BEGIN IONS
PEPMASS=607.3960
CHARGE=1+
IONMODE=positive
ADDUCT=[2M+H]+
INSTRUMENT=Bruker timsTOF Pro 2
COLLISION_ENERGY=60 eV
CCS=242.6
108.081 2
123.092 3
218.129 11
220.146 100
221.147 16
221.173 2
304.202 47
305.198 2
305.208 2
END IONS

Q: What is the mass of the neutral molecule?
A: 303.1947
Q: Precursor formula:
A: C34H51N6O4+
Q: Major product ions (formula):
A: 304.202 C17H26N3O2+, 220.146 C12H18N3O+, 218.129 C12H16N3O+
Q: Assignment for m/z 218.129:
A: C12H16N3O+
Q: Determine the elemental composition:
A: C17H25N3O2
Q: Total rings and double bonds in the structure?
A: 7
Q: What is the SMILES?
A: CC(C)(C)C(=O)N1CC2CCCC2(c2nnc(C3CC3)o2)C1
